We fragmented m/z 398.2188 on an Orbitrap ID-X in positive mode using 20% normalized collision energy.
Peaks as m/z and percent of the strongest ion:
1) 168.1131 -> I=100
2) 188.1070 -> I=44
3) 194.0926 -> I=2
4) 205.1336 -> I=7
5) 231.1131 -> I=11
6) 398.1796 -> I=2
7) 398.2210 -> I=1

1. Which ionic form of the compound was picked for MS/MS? [M+H]+
2. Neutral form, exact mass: 397.2114
3. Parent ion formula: C21H28N5O3+
4. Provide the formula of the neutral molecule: C21H27N5O3
5. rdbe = 11
6. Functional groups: lactam, urea, benzene ring, pyrazole
7. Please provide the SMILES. O=C(Nc1cnn(CC2CCCO2)c1)NC(CN1CCCC1=O)c1ccccc1
